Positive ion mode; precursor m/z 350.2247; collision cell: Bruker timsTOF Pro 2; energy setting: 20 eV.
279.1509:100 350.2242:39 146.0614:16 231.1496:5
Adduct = [M+H]+
Candidate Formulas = C21H32ClNO (+0.5 ppm), C19H28FN3O2 (+2.5 ppm), C19H31N3OS (-3.9 ppm), C12H25F2N9O (+6.9 ppm), C17H36NO2PS (-8.6 ppm); 22 CHNOPSFCl formulas within 10 ppm
Formula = C19H28FN3O2
Fragments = 279.1509 C15H20FN2O2+; 231.1496 C14H19N2O+; 146.0614 C6H9FNO2+
Groups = alcohol; tertiary amine; urea; benzene ring; pyrrolidine
Smiles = FC1(CO)CCN(C(=O)NCC(c2ccc(C)cc2)N2CCCC2)C1
